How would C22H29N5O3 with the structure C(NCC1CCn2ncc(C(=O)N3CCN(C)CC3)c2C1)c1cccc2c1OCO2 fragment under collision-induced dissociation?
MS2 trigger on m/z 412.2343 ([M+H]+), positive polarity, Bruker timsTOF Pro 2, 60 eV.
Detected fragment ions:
Peak m/z | 77.0388 | 81.0452 | 106.0661 | 121.0767 | 133.0770 | 135.0451 | 135.0925 | 149.0720 | 150.0563 | 161.0720 | 163.0872 | 190.0979
INTENSITY | 0.11 | 0.10 | 0.09 | 0.14 | 0.15 | 1.00 | 0.23 | 0.15 | 0.18 | 0.74 | 0.28 | 0.16
CCS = 196.6
